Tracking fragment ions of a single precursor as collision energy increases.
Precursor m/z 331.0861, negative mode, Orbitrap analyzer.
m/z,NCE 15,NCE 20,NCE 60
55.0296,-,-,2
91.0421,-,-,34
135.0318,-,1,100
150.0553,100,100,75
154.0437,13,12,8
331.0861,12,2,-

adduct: [M-H]-
fragments: 135.0318 C5H3N4O-, 91.0421 C6H5N-
formula: C15H16N4O3S
name: methyl 4-{[(2-methyl-2,6-dihydro-4H-thieno[3,4-c]pyrazol-3-yl)carbamoyl]amino}benzoate
smiles: COC(=O)c1ccc(NC(=O)Nc2c3c(nn2C)CSC3)cc1
